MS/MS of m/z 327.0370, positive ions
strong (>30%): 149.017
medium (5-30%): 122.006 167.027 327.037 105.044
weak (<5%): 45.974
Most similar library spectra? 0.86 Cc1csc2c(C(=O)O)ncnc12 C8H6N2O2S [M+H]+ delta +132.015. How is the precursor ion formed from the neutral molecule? [M+H]+. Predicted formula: C15H10N4OS2. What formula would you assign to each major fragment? 149.017 C7H5N2S+. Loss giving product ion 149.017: C8H6N2OS. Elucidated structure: O=c1nc(SCc2cccc3nsnc23)[nH]c2ccccc12. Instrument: Orbitrap ID-X. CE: NCE 20/30/60 merged.
